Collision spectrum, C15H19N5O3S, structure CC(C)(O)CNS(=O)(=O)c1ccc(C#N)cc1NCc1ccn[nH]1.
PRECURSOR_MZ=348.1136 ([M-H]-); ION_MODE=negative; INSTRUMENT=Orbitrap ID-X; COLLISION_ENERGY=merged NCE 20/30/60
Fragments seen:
TALL (> 30 %): [268.0761 [C11H14N3O3S-] 348.1137 [C15H18N5O3S-] 117.0457 [C7H5N2-] 196.0187 [C7H6N3O2S-]]
MEDIUM (5–30 %): [132.0565 181.0079 [C7H5N2O2S-] 131.0487]
SHORT (≤ 5 %): [146.0722]
